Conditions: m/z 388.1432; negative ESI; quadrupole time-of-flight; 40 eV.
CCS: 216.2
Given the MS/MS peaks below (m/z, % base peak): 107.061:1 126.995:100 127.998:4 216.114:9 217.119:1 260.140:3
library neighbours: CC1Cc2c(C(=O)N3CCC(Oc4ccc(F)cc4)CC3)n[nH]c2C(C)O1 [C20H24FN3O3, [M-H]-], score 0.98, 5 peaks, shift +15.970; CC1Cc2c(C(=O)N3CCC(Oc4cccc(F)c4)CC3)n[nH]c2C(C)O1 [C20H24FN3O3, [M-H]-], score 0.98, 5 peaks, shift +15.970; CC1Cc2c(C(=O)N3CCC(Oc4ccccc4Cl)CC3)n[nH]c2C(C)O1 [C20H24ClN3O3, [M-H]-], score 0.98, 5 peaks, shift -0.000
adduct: [M-H]-
neutral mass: 389.1506
formula: C20H24ClN3O3
fragments: 260.140 C14H18N3O2-, 216.114 C12H14N3O-, 126.995 C6H4ClO-
smiles: C1CN(C(=O)c2n[nH]c3c2CC(C)OC3C)CCC1Oc1ccc(Cl)cc1
